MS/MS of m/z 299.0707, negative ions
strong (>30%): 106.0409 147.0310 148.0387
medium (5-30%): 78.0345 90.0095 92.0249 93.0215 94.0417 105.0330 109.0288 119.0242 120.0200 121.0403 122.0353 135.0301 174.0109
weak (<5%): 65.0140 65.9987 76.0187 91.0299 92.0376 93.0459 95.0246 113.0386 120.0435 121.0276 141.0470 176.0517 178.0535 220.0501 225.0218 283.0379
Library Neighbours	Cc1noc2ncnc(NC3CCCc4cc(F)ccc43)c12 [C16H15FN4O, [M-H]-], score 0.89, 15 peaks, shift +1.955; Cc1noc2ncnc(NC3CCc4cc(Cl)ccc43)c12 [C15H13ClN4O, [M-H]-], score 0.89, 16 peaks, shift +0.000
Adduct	[M-H]-
Neutral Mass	300.0778
Formula	C15H13ClN4O
Fragments	148.0387 C6H4N4O-; 147.0310 C6H3N4O-; 122.0353 C5H4N3O-; 119.0242 C6H3N2O-; 106.0409 C5H4N3-
Smiles	Cc1noc2ncnc(NC3CCc4c(Cl)cccc43)c12
Instrument	Bruker timsTOF Pro 2
Collision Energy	60 eV
Ccs	168.9
